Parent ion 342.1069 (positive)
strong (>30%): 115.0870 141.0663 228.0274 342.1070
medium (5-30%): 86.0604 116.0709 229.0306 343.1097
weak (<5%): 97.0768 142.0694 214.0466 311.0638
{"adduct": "[M+H]+", "formula": "C15H14F3N3O3", "fragments": "228.0274 C10H5F3NO2+, 141.0663 C6H9N2O2+, 115.0870 C5H11N2O+, 86.0604 C4H8NO+", "smiles": "C1(C(=O)NC)CN(C(=O)c2cc3ccc(OC(F)(F)F)cc3[nH]2)C1", "instrument": "Bruker timsTOF Pro 2", "collision_energy": "20 eV", "ccs": "178.1"}
